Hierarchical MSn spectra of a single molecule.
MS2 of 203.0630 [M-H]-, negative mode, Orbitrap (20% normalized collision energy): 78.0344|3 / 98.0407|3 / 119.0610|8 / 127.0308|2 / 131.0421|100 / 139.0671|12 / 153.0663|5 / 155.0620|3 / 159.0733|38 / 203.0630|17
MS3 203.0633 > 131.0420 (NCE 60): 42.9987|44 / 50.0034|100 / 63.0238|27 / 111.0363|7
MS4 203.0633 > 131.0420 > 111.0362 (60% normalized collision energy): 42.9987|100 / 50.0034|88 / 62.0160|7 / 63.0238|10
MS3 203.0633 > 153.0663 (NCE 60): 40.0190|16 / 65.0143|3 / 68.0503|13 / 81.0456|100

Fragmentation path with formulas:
C8H9F2N2O2- -(C3H4O2)-> C5H5F2N2- -(FH)-> C5H4FN2-
C8H9F2N2O2- -(CF2)-> C7H9N2O2-
formula	C8H10F2N2O2
smiles	n1c(C)c(C(=O)O)c(C(F)F)n1CC
name	5-(difluoromethyl)-1-ethyl-3-methyl-1H-pyrazole-4-carboxylic acid
